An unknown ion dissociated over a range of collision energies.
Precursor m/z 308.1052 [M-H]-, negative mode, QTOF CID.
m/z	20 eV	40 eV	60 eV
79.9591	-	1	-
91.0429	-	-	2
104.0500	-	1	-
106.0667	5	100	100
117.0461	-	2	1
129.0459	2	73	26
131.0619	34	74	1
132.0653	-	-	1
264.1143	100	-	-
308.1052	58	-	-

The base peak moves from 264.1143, C16H14N3O-, at the lowest energy to 106.0667, C7H8N-, at the highest.
fragments	264.1143 C16H14N3O-, 131.0619 C8H7N2-, 129.0459 C8H5N2-, 106.0667 C7H8N-
formula	C17H15N3O3
smiles	Cc1cc(NC(=O)Cc2c[nH]c3ncccc23)ccc1C(=O)O
